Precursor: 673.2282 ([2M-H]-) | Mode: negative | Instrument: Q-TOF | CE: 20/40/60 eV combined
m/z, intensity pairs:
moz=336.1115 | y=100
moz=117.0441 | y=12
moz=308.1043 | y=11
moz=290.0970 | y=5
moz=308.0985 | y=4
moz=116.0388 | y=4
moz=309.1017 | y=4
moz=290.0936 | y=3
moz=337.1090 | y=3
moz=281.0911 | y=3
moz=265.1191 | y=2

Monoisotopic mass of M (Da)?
337.1175
Label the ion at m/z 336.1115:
C17H14N5O3-
Formula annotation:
C17H15N5O3
Connectivity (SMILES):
COC(=O)c1ccc(C)c(NC(=O)c2ccc(-n3cnnn3)cc2)c1
